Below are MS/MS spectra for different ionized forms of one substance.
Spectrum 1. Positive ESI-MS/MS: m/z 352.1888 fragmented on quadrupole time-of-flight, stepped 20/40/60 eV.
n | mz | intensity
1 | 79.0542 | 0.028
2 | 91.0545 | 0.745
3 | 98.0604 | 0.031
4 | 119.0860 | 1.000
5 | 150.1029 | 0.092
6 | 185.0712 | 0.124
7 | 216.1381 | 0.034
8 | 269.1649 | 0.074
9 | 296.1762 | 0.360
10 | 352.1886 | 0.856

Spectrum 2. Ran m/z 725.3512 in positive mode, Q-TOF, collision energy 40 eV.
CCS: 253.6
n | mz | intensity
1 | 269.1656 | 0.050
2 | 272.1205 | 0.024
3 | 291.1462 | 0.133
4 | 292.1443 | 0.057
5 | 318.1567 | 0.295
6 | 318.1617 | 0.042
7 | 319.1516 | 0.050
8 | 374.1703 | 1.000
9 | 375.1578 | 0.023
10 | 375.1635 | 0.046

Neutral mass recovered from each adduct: 351.1815 from 352.1888 as [M+H]+, 351.1810 from 725.3512 as [2M+Na]+.
formula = C18H21N7O
fragments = from the [2M+Na]+ precursor, 374.1703 C18H21N7NaO+
smiles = c1cccc(C(C)(C)C(=O)N2CCN(c3ccc4nnnn4n3)CC2)c1
